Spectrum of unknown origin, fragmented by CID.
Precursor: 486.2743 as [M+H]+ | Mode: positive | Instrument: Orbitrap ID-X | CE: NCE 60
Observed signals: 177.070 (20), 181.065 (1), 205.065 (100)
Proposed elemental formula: C30H35N3O3
Deduced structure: O=C(c1c2ccccc2cc2ccccc12)N1CCC(N2CCCC(C(=O)N3CCOCC3)C2)CC1
